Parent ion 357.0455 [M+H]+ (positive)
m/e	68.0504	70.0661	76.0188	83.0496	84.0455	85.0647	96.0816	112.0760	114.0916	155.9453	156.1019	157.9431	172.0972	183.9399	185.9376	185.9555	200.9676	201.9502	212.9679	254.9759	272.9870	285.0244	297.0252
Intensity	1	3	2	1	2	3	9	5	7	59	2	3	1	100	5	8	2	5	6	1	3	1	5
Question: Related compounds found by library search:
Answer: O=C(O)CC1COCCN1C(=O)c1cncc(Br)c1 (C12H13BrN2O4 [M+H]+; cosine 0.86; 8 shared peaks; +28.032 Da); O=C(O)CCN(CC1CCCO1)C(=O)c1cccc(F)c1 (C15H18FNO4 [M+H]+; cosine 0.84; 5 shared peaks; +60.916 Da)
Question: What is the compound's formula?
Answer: C14H17BrN2O4
Question: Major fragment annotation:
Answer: 185.9555 C6H5BrNO+; 183.9399 C6H3BrNO+; 155.9453 C5H3BrN+; 114.0916 C6H12NO+; 96.0816 C6H10N+
Question: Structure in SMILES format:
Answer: O=C(O)CCN(CC1CCCO1)C(=O)c1cncc(Br)c1
Question: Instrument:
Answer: Bruker timsTOF Pro 2
Question: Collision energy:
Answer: 40 eV
Question: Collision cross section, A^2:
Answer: 174.7
